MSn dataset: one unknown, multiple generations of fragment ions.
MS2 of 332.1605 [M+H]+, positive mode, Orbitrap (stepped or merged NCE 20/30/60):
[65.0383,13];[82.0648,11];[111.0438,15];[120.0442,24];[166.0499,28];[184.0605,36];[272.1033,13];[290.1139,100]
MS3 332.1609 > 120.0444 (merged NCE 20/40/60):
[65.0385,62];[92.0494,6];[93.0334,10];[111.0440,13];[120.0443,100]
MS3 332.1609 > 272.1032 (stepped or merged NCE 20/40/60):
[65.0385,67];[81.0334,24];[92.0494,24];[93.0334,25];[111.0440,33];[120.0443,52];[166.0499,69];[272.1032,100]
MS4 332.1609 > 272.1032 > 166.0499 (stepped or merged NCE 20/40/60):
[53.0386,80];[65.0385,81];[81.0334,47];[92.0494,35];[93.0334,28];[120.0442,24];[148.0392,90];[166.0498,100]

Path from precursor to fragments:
C17H22N3O4+ -(C10H16N2O3)-> C7H6NO+
C17H22N3O4+ -(C3H8O)-> C14H14N3O3+ -(C6H6N2)-> C8H8NO3+
1. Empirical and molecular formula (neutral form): C17H21N3O4
2. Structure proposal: c1cnc(OC(C)C)cc1CNC(=O)c1ncoc1C1CCCO1
3. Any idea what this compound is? 5-(oxolan-2-yl)-N-{[2-(propan-2-yloxy)pyridin-4-yl]methyl}-1,3-oxazole-4-carboxamide
